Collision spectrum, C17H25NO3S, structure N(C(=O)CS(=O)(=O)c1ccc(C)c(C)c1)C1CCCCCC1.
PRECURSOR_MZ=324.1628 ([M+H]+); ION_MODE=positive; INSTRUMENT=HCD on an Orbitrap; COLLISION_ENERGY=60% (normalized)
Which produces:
peak_mz	Intensity	Annotation
53.0384	3	C4H5+
55.0540	100	C4H7+
69.0696	6	C5H9+
79.0539	11	C6H7+
95.0488	2	C6H7O+
97.1009	4	C7H13+
103.0538	5	C8H7+
104.9638	9	C2HO3S+
105.0695	65	C8H9+
106.0772	2	C8H10+
123.0801	50	C8H11O+
169.0315	6	C8H9O2S+
